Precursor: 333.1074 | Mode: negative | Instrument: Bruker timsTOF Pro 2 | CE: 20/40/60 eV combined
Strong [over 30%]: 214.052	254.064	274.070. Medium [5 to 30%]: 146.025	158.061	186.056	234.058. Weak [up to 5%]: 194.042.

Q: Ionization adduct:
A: [M-H]-
Q: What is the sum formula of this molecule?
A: C14H17F3N2O4
Q: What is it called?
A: 2-{3-hydroxy-1-[5-methyl-2-(trifluoromethyl)furan-3-carbonyl]piperidin-3-yl}acetamide
Q: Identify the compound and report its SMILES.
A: Cc1cc(C(=O)N2CCCC(O)(CC(N)=O)C2)c(C(F)(F)F)o1
